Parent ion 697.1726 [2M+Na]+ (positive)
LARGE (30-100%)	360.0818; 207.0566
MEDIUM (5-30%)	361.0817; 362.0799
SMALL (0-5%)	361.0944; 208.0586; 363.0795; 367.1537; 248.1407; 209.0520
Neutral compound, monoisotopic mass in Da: 337.0919. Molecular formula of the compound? C15H19N3O2S2. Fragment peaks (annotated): 207.0566 C8H12N2NaOS+. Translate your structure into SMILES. s1c(C)ccc1CNC(=O)N1CCOCC1c1nc(C)cs1. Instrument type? Bruker timsTOF Pro 2. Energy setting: 60 eV. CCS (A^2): 247.9.
